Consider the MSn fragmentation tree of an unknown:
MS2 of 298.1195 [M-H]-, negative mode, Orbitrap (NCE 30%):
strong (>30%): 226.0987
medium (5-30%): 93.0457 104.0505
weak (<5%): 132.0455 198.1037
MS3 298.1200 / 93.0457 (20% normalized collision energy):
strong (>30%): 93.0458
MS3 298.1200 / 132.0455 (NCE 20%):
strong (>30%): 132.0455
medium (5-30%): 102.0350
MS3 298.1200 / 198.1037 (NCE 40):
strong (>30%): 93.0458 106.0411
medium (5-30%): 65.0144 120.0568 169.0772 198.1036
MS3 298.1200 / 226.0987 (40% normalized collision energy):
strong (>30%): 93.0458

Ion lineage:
C16H16N3O3-, minus C11H11NO3 gives C5H5N2-
C16H16N3O3-, minus C8H10N2O2 gives C8H6NO-
C16H16N3O3-, minus C4H4O3 gives C12H12N3-
C16H16N3O3-, minus C3H4O2 gives C13H12N3O-
FORMULA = C16H17N3O3
SMILES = Cc1cc(C(=O)N(CCC(=O)O)Cc2ccccc2)ncn1
